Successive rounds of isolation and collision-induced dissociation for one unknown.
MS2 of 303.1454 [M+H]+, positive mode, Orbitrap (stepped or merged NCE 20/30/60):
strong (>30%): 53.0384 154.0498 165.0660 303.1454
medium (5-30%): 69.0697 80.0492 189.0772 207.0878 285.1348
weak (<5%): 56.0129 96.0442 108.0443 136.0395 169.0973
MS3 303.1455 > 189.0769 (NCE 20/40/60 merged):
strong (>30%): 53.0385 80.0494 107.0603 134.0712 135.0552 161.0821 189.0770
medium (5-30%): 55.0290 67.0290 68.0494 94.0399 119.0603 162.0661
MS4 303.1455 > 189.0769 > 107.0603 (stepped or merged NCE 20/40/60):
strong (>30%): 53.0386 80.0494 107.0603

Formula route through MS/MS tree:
C15H19N4O3+ -(C6H10O2)-> C9H9N4O+ -(C3H2N2O)-> C6H7N2+
Q: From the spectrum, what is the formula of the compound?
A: C15H18N4O3
Q: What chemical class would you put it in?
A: Carboxylic acids and derivatives / Carboxylic acid derivatives
Q: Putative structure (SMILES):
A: O=C(NCc1noc(C2CCCC2)n1)c1coc(C2CC2)n1
